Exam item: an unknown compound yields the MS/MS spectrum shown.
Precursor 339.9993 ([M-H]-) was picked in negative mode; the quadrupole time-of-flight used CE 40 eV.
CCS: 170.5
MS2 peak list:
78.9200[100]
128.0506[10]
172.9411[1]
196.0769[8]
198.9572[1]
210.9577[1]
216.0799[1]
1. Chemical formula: C14H13BrFNO3
2. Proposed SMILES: C(=O)(C1CC1C(=O)O)N1CCc2c(ccc(Br)c2F)C1
